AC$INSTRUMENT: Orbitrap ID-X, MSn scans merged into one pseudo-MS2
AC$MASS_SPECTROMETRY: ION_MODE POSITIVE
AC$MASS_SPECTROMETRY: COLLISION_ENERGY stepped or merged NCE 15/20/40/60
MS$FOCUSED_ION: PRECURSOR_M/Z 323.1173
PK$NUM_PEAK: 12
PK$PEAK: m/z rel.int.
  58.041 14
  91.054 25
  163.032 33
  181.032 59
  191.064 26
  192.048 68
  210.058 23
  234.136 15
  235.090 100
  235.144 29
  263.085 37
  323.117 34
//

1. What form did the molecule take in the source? [M+H]+
2. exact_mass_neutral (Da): 322.1100
3. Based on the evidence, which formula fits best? C14H18N4O3S
4. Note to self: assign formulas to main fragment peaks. 58.041 C3H6O+
5. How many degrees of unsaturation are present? 8
6. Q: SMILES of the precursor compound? COCCNC(=O)Cn1nnc2sc3c(c2c1=O)CCCC3
